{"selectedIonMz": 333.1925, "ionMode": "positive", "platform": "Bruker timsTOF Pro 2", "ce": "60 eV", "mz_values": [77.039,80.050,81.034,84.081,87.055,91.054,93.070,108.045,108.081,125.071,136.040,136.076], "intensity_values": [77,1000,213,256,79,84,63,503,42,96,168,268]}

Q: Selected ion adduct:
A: [M+H]+
Q: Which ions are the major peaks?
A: 136.076 C8H10NO+, 136.040 C7H6NO2+, 125.071 C6H9N2O+, 108.045 C6H6NO+, 91.054 C7H7+, 84.081 C5H10N+, 81.034 C5H5O+, 80.050 C5H6N+
Q: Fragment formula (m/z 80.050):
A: C5H6N+
Q: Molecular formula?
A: C17H24N4O3
Q: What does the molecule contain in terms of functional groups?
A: amide; urea; pyridine; piperidine
Q: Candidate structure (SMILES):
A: CCOc1cccc(CC(=O)N2CCC(N3CCNC3=O)CC2)n1
